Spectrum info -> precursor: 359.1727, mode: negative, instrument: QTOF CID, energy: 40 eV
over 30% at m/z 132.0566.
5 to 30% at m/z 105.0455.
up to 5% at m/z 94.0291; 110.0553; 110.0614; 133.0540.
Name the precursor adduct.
[M+HCOO]-
Formulas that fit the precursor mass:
C17H22N4O2 (+0.7 ppm), C12H22F4N4O (+4.8 ppm), C14H28F2O3S (+5.6 ppm), C10H27N4O5P (+8.2 ppm); 29 CHNOPSFCl formulas within 10 ppm
What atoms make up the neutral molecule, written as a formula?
C17H22N4O2
Ion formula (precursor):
C18H23N4O4-
Which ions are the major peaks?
132.0566 C7H6N3-; 110.0614 C6H8NO-; 94.0291 C5H4NO-
Assigned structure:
C1CCC(CNC(=O)Nc2cnn3ccccc23)OC12CCC2
